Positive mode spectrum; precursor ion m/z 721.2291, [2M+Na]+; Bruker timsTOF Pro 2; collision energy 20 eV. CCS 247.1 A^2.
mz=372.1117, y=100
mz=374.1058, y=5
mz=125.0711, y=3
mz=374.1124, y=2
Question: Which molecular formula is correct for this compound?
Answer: C15H19N5O3S
Question: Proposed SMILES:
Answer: CCNC(=O)CNC(=O)Nc1nnc(Cc2cccc(OC)c2)s1
Question: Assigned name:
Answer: N-ethyl-2-[({5-[(3-methoxyphenyl)methyl]-1,3,4-thiadiazol-2-yl}carbamoyl)amino]acetamide
